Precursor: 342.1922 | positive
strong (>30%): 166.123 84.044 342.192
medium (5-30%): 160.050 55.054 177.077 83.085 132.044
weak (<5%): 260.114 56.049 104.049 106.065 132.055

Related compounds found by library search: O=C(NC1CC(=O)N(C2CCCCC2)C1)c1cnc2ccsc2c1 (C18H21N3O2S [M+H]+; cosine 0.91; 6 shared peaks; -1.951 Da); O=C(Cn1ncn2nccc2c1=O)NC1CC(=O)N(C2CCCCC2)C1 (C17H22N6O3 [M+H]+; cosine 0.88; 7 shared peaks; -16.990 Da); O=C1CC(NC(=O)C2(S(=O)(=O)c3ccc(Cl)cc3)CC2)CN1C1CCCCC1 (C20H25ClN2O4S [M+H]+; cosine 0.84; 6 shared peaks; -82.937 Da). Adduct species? [M+H]+. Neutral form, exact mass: 341.1852. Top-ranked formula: C18H23N5O2. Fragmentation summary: 166.123 C10H16NO+, 160.050 C8H6N3O+, 84.044 C4H6NO+. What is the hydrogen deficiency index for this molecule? 10. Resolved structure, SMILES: C1CCC(N2CC(NC(=O)c3ccc4c(c3)nnn4C)CC2=O)CC1. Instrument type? Orbitrap ID-X. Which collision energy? stepped or merged NCE 15/20/60.
